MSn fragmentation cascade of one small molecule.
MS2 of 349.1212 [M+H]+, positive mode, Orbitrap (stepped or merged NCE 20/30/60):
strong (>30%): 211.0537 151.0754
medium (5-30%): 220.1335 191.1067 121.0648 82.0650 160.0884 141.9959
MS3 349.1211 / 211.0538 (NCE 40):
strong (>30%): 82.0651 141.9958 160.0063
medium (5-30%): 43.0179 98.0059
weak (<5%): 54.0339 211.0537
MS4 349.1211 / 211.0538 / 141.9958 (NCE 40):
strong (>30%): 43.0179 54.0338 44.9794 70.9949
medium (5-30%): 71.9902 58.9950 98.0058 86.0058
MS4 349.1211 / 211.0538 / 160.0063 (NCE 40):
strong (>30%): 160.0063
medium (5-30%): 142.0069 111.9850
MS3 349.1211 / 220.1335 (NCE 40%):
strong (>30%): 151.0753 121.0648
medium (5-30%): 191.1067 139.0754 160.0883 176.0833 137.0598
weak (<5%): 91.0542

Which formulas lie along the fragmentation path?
C17H21N2O4S+, minus C8H10O2 gives C9H11N2O2S+, minus C4H7N gives C5H4NO2S+
C17H21N2O4S+, minus C4H3NO2S gives C13H18NO2+
Which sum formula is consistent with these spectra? C17H20N2O4S
Compound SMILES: COc1ccc(C2CCCN2Cc2nc(C(=O)O)cs2)c(OC)c1
